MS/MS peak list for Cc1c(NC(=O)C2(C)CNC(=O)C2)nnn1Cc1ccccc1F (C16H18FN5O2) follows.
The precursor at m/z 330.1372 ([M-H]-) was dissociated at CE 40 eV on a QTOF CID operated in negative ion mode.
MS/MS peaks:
No.,m/e,INTENSITY,Ion
1,75.025,4,
2,81.046,7,C4H5N2-
3,84.046,7,C4H6NO-
4,95.030,18,C6H4F-
5,96.046,29,C5H6NO-
6,108.046,11,C6H6NO-
7,109.045,9,C7H6F-
8,112.040,15,C5H6NO2-
9,116.050,100,
10,130.066,62,
11,136.076,3,
12,149.072,63,
13,157.077,17,C10H9N2-
14,176.059,11,
15,184.064,3,
16,185.072,6,
